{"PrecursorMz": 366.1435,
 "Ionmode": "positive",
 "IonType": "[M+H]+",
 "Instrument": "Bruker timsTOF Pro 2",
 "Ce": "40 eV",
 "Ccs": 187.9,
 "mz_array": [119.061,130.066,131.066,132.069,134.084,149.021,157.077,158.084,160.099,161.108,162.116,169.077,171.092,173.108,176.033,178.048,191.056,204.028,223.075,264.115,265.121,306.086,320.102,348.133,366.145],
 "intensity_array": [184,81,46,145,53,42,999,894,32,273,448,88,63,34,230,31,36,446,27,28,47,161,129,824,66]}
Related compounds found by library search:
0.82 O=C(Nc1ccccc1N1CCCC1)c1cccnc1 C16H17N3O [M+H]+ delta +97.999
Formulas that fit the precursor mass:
C21H20FN3S (+0.1 ppm), C12H23N5O6S (-1.9 ppm), C18H18F3N3O2 (+3.0 ppm); 88 CHNOPSFCl formulas within 10 ppm
Chemical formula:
C18H18F3N3O2
Label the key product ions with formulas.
348.133 C18H17F3N3O+, 306.086 C15H11F3N3O+, 204.028 C8H5F3NO2+, 176.033 C7H5F3NO+, 162.116 C10H14N2+, 161.108 C10H13N2+, 158.084 C10H10N2+, 119.061 C7H7N2+
Suggested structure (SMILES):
O=C(Nc1ccccc1N1CCCC1)c1ccnc(OCC(F)(F)F)c1
